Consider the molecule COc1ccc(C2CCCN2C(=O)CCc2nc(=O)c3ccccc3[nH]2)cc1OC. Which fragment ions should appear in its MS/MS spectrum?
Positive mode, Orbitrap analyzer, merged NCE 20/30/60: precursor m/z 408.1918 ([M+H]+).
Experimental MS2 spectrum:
ProductMz	Relative	Ion
121.0647	2	C8H9O+
130.0651	3	C9H8N+
160.0882	11	C11H12O+
173.0710	88	C10H9N2O+
176.0832	2	C11H12O2+
191.1066	47	C12H15O2+
201.0658	100	C11H9N2O2+
208.1335	81	C12H18NO2+
408.1922	6	C23H26N3O4+
